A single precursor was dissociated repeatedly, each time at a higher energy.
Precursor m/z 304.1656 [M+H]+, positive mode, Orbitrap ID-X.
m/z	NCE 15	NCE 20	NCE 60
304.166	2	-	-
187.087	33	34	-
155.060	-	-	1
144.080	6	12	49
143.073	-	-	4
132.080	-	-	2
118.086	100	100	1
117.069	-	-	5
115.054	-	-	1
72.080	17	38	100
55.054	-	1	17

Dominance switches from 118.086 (C5H12NO2+) to 72.080 (C4H10N+) across the collision energy range.
FORMULA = C16H21N3O3
CLASS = Organic acids and derivatives > Carboxylic acids and derivatives
SMILES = N(CCc1c[nH]c2ccccc12)C(=O)NC(C(=O)O)C(C)C
